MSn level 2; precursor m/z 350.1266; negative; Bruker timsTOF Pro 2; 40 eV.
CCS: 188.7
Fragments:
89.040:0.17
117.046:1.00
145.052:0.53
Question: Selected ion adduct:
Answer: [M-H]-
Question: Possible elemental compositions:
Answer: C18H17N5O3 (+2.1 ppm), C9H20F3N5O6 (-7.7 ppm), C8H18ClF4N9 (+8.2 ppm); 65 CHNOPSFCl formulas within 10 ppm
Question: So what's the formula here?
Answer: C18H17N5O3
Question: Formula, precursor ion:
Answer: C18H16N5O3-
Question: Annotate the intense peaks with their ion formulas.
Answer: 145.052 C7H5N4-; 89.040 C7H5-
Question: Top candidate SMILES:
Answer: Cc1cc2c(cc1NC(=O)C(C)n1nnc(-c3ccccc3)n1)OCO2
